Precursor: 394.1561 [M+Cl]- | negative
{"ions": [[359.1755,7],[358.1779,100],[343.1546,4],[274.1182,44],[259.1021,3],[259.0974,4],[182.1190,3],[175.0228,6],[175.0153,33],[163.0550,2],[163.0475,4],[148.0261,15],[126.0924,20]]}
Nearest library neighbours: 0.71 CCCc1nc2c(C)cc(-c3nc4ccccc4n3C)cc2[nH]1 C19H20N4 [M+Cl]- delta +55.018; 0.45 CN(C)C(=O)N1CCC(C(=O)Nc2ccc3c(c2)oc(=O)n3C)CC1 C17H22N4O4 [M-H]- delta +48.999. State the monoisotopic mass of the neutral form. 359.1845. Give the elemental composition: C19H25N3O4. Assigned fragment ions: 358.1779 C19H24N3O4-, 274.1182 C14H16N3O3-, 175.0153 C8H3N2O3-. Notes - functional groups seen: amide; benzene ring; piperidine. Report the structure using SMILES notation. CCC(C)C(=O)N1CCCC(C(=O)Nc2ccc3c(c2)oc(=O)n3C)C1. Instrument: Bruker timsTOF Pro 2. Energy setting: stepped 20/40/60 eV. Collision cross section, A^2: 199.2.
